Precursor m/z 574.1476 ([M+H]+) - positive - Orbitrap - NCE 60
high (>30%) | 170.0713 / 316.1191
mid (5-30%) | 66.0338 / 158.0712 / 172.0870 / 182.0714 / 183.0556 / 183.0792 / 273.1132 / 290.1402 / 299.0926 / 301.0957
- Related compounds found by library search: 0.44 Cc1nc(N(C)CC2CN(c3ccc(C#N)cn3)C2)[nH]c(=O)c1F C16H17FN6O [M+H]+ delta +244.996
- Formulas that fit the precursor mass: C25H22F3N7O4S (-0.5 ppm), C23H24F4N5O6P (+0.5 ppm), C22H30Cl2FN9S2 (-4.1 ppm), C19H21F2N9O10 (+4.2 ppm); 342 CHNOPSFCl formulas within 5 ppm
- Best-fit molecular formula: C25H22F3N7O4S
- Molecule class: Organonitrogen compounds / Amines
- Detected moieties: aniline nitrogen, sulfonamide, urea, benzene ring, pyrimidine, trifluoromethyl
- Which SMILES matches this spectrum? CN(c1ccc(NC(=O)Nc2ccc(OC(F)(F)F)cc2)cc1)c1ccnc(Nc2cccc(S(N)(=O)=O)c2)n1
